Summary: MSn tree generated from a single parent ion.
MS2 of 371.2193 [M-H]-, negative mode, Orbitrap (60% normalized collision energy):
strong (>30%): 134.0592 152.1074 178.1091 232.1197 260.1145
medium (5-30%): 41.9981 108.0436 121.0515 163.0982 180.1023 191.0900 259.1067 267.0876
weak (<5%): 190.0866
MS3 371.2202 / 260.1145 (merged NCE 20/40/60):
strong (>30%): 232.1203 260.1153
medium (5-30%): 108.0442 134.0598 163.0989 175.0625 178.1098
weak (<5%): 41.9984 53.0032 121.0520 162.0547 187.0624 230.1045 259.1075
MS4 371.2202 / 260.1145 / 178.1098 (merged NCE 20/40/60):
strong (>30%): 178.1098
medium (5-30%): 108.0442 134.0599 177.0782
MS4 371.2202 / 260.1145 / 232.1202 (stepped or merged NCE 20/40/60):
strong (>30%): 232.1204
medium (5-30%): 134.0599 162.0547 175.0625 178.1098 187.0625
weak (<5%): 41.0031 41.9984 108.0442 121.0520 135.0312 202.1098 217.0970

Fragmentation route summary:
C19H27N6O2-, minus C7H13N gives C12H14N5O2-, minus C4H2O2 gives C8H12N5-
C19H27N6O2-, minus C7H13N gives C12H14N5O2-, minus CO gives C11H14N5O-
{"formula": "C19H28N6O2", "smiles": "O=C(Nc1cnc(N2CCNCC2)nc1)C1CC(=O)N(C2CCCCC2)C1"}
